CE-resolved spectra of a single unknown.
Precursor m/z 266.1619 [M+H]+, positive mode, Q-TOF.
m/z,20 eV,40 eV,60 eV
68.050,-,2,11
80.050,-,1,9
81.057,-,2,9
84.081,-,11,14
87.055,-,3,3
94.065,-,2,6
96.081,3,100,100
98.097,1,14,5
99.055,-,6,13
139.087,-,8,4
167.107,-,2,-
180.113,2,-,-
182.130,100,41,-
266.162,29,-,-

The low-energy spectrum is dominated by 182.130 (C9H16N3O+), the high-energy spectrum by 96.081 (C6H10N+).
Question: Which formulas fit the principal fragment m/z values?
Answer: 182.130 C9H16N3O+, 99.055 C4H7N2O+, 98.097 C6H12N+, 96.081 C6H10N+, 84.081 C5H10N+, 68.050 C4H6N+
Question: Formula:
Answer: C12H19N5O2
Question: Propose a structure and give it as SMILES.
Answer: c1(C)noc(CN2CCCC(N3CCNC3=O)C2)n1
